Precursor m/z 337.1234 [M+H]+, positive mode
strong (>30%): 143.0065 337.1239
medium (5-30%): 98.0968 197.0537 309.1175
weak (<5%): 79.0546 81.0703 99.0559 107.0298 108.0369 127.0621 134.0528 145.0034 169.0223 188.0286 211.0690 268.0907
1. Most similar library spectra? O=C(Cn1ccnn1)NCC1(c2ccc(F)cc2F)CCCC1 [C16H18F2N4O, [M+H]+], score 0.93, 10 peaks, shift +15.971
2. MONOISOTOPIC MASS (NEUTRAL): 336.1153
3. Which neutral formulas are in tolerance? C16H18ClFN4O (+2.4 ppm), C11H18F2N6O2S (-5.6 ppm), C11H24ClF2N2O3P (-5.9 ppm); 75 CHNOPSFCl formulas within 10 ppm
4. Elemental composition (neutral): C16H18ClFN4O
5. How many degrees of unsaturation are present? 9
6. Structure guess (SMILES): O=C(Cn1ccnn1)NCC1(c2ccc(F)cc2Cl)CCCC1
7. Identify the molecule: N-{[1-(2-chloro-4-fluorophenyl)cyclopentyl]methyl}-2-(1H-1,2,3-triazol-1-yl)acetamide
8. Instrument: Bruker timsTOF Pro 2
9. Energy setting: stepped 20/40/60 eV
10. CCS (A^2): 177.3
